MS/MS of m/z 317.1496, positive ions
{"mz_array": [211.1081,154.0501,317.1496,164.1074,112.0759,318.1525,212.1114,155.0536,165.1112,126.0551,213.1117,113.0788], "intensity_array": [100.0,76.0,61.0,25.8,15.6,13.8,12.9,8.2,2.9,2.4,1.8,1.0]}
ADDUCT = [M+H]+
NEUTRAL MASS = 316.1423
FORMULA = C17H20N2O4
FRAGMENTS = 211.1081 C10H15N2O3+; 164.1074 C10H14NO+; 154.0501 C7H8NO3+
SMILES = CC1CN(C(=O)CCN2C(=O)CCC2=O)Cc2ccccc2O1
NAME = 1-[3-(2-methyl-2,3,4,5-tetrahydro-1,4-benzoxazepin-4-yl)-3-oxopropyl]pyrrolidine-2,5-dione
INSTRUMENT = Bruker timsTOF Pro 2
COLLISION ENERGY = 20 eV
CCS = 172.4
